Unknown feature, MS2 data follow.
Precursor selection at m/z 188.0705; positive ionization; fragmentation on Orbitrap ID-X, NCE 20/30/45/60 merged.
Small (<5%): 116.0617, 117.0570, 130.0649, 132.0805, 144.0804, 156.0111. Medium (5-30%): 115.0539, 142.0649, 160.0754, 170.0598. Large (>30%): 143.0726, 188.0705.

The [M+H]+ assignment implies a neutral mass of 188.0705 - 1.0073 = 187.0632 Da.
Note: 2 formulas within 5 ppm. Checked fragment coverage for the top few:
C11H9NO2 -0.6 ppm, 99%
C6H10ClN5 +4.0 ppm, 0%
Since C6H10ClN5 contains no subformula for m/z 143.0726, and C11H9NO2 yields C10H9N+, the latter is preferred.
Given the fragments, C11H9NO2 is the most plausible formula (-0.6 ppm; RDBE 8).
Fragment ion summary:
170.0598 C11H8NO+, loss of water (H2O)
160.0754 C10H10NO+, loss of carbon monoxide (CO)
143.0726 C10H9N+, loss of CHO2
142.0649 C10H8N+, loss of formic acid (or H2O + CO) (CH2O2)
Fragment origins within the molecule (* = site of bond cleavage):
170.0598 *C(=O)Cc1cnc2ccccc2c1
143.0726 *Cc1cnc2ccccc2c1
142.0649 *Cc1cnc2ccccc2c1
Identified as 2-(QUINOLIN-3-YL)ACETIC ACID (C11H9NO2); SMILES: O=C(O)Cc1cnc2ccccc2c1
